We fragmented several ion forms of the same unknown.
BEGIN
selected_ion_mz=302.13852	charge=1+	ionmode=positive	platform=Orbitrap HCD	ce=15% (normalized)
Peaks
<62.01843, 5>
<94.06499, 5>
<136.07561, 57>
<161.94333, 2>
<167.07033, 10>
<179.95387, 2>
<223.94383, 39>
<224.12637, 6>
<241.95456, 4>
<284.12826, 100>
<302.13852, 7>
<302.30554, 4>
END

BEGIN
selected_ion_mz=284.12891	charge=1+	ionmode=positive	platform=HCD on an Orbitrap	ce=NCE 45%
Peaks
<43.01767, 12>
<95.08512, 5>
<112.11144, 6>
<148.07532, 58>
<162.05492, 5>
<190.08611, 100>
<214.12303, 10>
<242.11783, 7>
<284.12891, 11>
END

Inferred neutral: 301.1312 from 302.13852 as [M+H]+; 301.1322 from 284.12891 as [M+H-H2O]+
- State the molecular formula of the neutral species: C17H19NO4
- MS2 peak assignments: from the [M+H]+ precursor, 284.12826 C17H18NO3+, 167.07033 C9H11O3+, 136.07561 C8H10NO+, 94.06499 C6H8N+
- What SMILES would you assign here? c1(NC(=O)C2C3CCC(C3)C2C(=O)O)cccc(C(C)=O)c1
- What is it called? 3-[(3-acetylphenyl)carbamoyl]bicyclo[2.2.1]heptane-2-carboxylic acid
